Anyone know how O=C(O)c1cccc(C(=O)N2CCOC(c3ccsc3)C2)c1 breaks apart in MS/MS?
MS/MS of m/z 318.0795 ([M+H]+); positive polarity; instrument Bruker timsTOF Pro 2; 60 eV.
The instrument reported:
strong (>30%): 121.029 [C7H5O2+] 149.025
medium (5-30%): 65.039 75.023 [C6H3+] 93.034 [C6H5O+] 103.018 [C7H3O+] 171.027
weak (<5%): 97.011 [C5H5S+] 141.071 152.062 184.034
Collision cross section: 175.4
